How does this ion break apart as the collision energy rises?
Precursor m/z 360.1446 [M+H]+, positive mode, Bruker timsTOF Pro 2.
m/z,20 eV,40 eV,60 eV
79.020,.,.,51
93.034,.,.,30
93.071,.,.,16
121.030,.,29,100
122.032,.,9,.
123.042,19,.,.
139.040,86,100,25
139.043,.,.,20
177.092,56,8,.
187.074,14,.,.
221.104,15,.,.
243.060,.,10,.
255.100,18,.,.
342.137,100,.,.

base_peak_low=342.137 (C19H20NO5+); base_peak_high=121.030 (C7H5O2+)
Question: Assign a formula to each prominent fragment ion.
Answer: 342.137 C19H20NO5+, 187.074 C12H11O2+, 177.092 C11H13O2+, 139.043 C10H5N+, 139.040 C7H7O3+, 121.030 C7H5O2+, 93.071 C7H9+, 93.034 C6H5O+
Question: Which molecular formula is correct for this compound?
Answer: C19H21NO6
Question: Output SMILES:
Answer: CCOc1cccc2c1OCC(C(=O)NCc1cc(C(=O)O)c(C)o1)C2
